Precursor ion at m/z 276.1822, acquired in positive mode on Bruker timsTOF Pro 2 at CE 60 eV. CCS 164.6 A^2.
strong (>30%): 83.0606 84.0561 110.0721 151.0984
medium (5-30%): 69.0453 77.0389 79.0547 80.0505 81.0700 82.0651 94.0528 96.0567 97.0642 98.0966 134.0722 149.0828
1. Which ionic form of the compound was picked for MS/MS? [M+H]+
2. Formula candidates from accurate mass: C14H21N5O (+1.1 ppm), C14H29NS2 (+2.8 ppm), C12H26N3O2P (-4.9 ppm), C13H26ClN3O (-5.5 ppm); 7 CHNOPSFCl formulas within 10 ppm
3. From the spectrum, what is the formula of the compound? C14H21N5O
4. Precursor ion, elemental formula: C14H22N5O+
5. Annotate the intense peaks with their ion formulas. 151.0984 C7H11N4+; 110.0721 C5H8N3+; 84.0561 C3H6N3+
6. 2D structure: CC1=CCCN(C(=O)C2Cn3c(C)nnc3CN2C)C1
